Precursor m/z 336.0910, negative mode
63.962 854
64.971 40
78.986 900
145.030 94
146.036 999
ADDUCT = [M-H]-
FORMULA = C16H19NO5S
GROUPS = amide; sulfone; methoxy; benzene ring; furan
SMILES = COc1ccc2oc(C)c(C(=O)NC3(C)CCS(=O)(=O)C3)c2c1
INSTRUMENT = Bruker timsTOF Pro 2
COLLISION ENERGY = 60 eV
CCS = 186.6
